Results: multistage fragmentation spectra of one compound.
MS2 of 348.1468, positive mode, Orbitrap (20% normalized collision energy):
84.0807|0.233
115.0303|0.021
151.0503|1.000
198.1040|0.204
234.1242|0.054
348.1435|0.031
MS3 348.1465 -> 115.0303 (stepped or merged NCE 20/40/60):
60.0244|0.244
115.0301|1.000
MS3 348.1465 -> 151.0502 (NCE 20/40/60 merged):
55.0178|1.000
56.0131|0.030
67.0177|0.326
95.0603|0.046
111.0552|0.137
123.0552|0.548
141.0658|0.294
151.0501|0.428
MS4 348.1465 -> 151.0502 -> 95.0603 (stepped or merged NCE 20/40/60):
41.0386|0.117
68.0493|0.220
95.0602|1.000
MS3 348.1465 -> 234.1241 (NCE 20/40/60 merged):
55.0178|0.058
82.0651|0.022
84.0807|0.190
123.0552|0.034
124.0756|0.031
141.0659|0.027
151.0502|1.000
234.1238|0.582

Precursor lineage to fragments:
C16H19FN5O3+ -(C12H15N3O2)-> C4H4FN2O+
C16H19FN5O3+ -(C9H12FN3O)-> C7H7N2O2+ -(C2O2)-> C5H7N2+
C16H19FN5O3+ -(C4H3FN2O)-> C12H16N3O2+
1. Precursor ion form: [M+H]+
2. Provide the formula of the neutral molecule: C16H18FN5O3
3. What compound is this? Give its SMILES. Cc1cc(=O)n(CC(=O)N2CCC(Oc3ncc(F)cn3)CC2)cn1
